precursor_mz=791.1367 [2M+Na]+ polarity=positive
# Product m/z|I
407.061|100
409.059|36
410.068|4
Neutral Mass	384.0738
Formula	C17H13ClN6O3
Rdbe	14
Instrument	Bruker timsTOF Pro 2
Collision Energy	20 eV
Ccs	258.3
